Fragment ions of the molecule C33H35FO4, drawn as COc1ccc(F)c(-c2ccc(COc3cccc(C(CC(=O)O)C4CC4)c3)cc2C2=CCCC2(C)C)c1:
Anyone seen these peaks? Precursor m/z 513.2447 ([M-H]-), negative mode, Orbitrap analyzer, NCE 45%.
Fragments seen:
(145.066,1000) (C10H9O-),(159.081,275) (C11H11O-),(160.089,144) (C11H12O-),(161.097,390) (C11H13O-),(187.076,278) (C12H11O2-),(219.102,246) (C13H15O3-),(273.128,140) (C20H17O-),(274.135,782) (C20H18O-),(293.133,148),(294.141,359),(295.149,685),(309.165,819) (C24H21-).
